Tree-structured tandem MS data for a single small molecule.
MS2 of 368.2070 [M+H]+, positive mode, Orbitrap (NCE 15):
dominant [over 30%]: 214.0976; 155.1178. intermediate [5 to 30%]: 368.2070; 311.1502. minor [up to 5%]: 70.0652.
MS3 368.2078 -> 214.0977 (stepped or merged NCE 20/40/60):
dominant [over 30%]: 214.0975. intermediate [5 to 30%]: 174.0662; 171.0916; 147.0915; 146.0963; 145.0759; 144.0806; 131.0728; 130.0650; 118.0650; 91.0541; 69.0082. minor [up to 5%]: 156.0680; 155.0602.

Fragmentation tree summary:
C20H26N5O2+ -(C8H14N2O)-> C12H12N3O+
Which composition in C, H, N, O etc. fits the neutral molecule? C20H25N5O2. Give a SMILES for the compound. Cc1ccc(-n2nc(NC(=O)N3CCCC3C(=O)NC3CC3)cc2C)cc1. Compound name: N2-cyclopropyl-N1-[5-methyl-1-(4-methylphenyl)-1H-pyrazol-3-yl]pyrrolidine-1,2-dicarboxamide.
